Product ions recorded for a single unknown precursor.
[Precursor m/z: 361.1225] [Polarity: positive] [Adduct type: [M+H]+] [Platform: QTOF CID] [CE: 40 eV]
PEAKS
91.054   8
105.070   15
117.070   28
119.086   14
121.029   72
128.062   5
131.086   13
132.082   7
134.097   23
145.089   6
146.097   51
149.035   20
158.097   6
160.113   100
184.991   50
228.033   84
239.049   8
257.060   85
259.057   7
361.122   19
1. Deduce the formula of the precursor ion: C18H21N2O4S+
2. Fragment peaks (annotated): 228.033 C9H10NO4S+; 184.991 C7H5O4S+; 160.113 C11H14N+; 146.097 C10H12N+; 134.097 C9H12N+; 121.029 C7H5O2+; 117.070 C9H9+; 105.070 C8H9+
3. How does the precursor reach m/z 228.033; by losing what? C9H11N
4. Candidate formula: C18H20N2O4S
5. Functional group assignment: carboxylic acid, tertiary amine, sulfonamide, benzene ring
6. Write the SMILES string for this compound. O=C(O)c1ccc(S(=O)(=O)NCCN2CCc3ccccc3C2)cc1
